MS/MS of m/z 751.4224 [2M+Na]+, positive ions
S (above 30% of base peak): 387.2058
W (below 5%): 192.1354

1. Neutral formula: C20H29FN2O3
2. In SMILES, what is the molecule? CC(CNC(=O)N1CCC(OC2CCCC2)CC1)Oc1ccc(F)cc1
3. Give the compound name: 4-(cyclopentyloxy)-N-[2-(4-fluorophenoxy)propyl]piperidine-1-carboxamide
4. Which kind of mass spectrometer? Bruker timsTOF Pro 2
5. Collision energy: 60 eV
6. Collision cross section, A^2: 278.4
